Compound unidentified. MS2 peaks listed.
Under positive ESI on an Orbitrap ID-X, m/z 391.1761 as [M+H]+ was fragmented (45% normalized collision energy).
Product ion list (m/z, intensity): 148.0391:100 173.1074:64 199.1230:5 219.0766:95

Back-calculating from [M+H]+, 391.1761 - 1.0073 yields a neutral mass of 390.1688 Da.
Of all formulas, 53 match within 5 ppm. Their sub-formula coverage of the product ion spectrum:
C12H20F2N10O3 +0.1 ppm, 100%
C22H22N4O3 -0.9 ppm, 100%
C17H23ClN8O +1.3 ppm, 100%
Parsimony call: C22H22N4O3 (-0.9 ppm, RDBE 14) beats C12H20F2N10O3, which covers the fragments equally but needs more heteroatom kinds.
The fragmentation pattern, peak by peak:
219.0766 C11H11N2O3+, loss of C11H12N2
199.1230 C13H15N2+, loss of C9H8N2O3
173.1074 C11H13N2+, loss of C11H10N2O3
148.0391 C8H6NO2+, loss of C14H17N3O
Fragments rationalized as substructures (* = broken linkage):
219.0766 *CCNC(=O)Cn1c(=O)oc2ccccc21
199.1230 *CCn1nc(C)c(-c2ccccc2)c1C
173.1074 *n1nc(C)c(-c2ccccc2)c1C
148.0391 *Cn1c(=O)oc2ccccc21
Verdict: Cc1nn(CCNC(=O)Cn2c(=O)oc3ccccc32)c(C)c1-c1ccccc1 (formula C22H22N4O3).
